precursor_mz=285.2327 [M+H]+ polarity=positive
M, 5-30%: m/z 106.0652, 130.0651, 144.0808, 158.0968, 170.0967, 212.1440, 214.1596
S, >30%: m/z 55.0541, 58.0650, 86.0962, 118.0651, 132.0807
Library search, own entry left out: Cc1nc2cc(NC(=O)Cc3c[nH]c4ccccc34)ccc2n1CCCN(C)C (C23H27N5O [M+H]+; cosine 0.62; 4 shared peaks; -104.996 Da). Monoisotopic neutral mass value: 284.2252. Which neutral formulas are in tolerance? C19H28N2 (+0.6 ppm), C9H26F2N8 (+2.0 ppm), C16H29FN2O (-3.4 ppm). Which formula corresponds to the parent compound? C19H28N2. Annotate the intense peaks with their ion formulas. 214.1596 C15H20N+, 212.1440 C15H18N+, 170.0967 C12H12N+, 144.0808 C10H10N+, 130.0651 C9H8N+, 86.0962 C5H12N+, 58.0650 C3H8N+, 55.0541 C4H7+. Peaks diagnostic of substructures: 130.0651 = indolylmethyl (quinolinium); 58.0650 = dimethyliminium. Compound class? Indoles and derivatives / N-alkylindoles. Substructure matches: tertiary amine, benzene ring, indole. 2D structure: CN(C)CCCn1c2c(c3ccccc31)CCCCCC2. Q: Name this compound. Iprindole. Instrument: Orbitrap ID-X. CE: NCE 60.
